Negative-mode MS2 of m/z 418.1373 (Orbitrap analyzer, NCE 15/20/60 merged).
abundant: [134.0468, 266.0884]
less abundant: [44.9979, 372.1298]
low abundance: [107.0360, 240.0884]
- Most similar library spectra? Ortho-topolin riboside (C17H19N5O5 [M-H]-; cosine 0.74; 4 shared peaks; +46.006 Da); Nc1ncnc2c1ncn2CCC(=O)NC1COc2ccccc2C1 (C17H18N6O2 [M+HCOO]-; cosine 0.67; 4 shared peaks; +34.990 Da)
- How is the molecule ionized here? [M+HCOO]-
- Formula: C17H19N5O5
- Detected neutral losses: CH2O2 (formic acid from the adduct) to 372.1298
- Assign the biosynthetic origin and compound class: Carbohydrates > Nucleosides > Purine nucleos(t)ides
- Identify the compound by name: N6-(4-Hydroxybenzyl)-adenosine
- Best-matching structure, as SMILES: OCC1OC(n2cnc3c(NCc4ccc(O)cc4)ncnc32)C(O)C1O
- Anyone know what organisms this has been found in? Solanum lycopersicum, Gastrodia elata
